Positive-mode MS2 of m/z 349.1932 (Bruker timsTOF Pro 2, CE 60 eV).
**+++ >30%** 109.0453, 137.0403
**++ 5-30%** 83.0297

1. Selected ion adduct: [M+H]+
2. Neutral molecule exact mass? 348.1849
3. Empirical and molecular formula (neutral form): C19H25FN2O3
4. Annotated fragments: 137.0403 C8H6FO+, 109.0453 C7H6F+
5. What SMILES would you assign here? Cc1cc(F)cc(C(=O)N2CCC(CC3OCCC3C(N)=O)CC2)c1
